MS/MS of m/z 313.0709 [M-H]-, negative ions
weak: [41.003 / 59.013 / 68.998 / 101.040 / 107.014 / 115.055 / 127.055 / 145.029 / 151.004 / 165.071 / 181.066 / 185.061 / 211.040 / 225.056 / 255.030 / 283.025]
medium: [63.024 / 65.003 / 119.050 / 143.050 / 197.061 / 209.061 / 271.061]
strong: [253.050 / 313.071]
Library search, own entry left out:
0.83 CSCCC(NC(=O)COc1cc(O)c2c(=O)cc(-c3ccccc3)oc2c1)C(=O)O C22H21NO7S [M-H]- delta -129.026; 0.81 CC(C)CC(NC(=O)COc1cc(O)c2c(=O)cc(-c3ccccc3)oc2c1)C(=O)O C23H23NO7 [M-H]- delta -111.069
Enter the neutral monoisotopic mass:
314.0790
Formulas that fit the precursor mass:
C11H15N4O5P (+0.5 ppm), C13H18F4S2 (-1.4 ppm), C7H16Cl2N8O2 (+2.7 ppm), C17H14O6 (-2.7 ppm); 34 CHNOPSFCl formulas within 5 ppm
Top-ranked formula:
C17H14O6
Which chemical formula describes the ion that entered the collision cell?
C17H13O6-
Peak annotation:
271.061 C15H11O5-; 253.050 C15H9O4-; 197.061 C13H9O2-; 65.003 C4HO-; 63.024 C5H3-
Anyone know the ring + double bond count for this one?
11
Classification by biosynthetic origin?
Shikimates and Phenylpropanoids / Flavonoids
Putative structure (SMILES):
c1ccc(C2Oc3cc(O)cc(O)c3C(=O)C2OC(C)=O)cc1
Which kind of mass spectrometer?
Orbitrap ID-X, MSn scans merged into one pseudo-MS2
Which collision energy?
NCE 20/30/40/45/60 merged
